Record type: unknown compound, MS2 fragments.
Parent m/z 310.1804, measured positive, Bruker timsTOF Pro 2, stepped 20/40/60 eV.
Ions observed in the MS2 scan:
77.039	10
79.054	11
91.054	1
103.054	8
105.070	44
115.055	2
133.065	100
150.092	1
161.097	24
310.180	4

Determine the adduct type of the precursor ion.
[M+H]+
Fragment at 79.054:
C6H7+
Key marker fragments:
77.039 = phenyl
MolecularFormula:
C20H23NO2
What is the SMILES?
CCOc1cccc(C2CC2NC(=O)c2ccc(C)c(C)c2)c1
